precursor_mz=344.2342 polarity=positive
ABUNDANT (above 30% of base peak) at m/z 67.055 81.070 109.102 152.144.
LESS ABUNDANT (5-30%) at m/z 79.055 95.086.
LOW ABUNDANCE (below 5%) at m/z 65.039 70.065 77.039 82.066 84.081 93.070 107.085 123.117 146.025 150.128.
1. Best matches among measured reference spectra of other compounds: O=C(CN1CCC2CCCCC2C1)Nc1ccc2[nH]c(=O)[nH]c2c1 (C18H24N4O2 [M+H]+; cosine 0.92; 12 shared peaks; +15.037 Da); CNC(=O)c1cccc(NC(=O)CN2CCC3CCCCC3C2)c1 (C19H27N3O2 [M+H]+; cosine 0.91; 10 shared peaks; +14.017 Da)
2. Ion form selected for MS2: [M+H]+
3. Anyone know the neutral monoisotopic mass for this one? 343.2260
4. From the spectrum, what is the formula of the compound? C20H29N3O2
5. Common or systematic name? 3-(2-{2-azaspiro[4.5]decan-2-yl}acetamido)-N,N-dimethylbenzamide
6. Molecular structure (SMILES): CN(C)C(=O)c1cccc(NC(=O)CN2CCC3(CCCCC3)C2)c1
7. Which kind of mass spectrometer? Bruker timsTOF Pro 2
8. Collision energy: 60 eV
9. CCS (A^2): 189.4
